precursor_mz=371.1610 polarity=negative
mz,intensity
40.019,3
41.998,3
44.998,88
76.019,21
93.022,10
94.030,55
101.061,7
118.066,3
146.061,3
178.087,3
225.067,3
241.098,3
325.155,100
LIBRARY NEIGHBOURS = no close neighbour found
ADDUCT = [M+HCOO]-
NEUTRAL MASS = 326.1630
CANDIDATE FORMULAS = C17H24F2N2S (-0.1 ppm), C19H22N2O3 (-0.8 ppm), C14H31ClN2S2 (+3.3 ppm), C12H19FN8O2 (+4.0 ppm); 19 CHNOPSFCl formulas within 5 ppm
FORMULA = C19H22N2O3
PRECURSOR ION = C20H23N2O5-
DIAGNOSTIC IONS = 41.998 = cyanate
RDBE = 10
GROUPS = amide; benzene ring; pyridine
SMILES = CC(NC(=O)c1ccc(OC2CCOCC2)nc1)c1ccccc1
INSTRUMENT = Orbitrap ID-X, MSn scans merged into one pseudo-MS2
COLLISION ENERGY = merged NCE 15/20/40/60
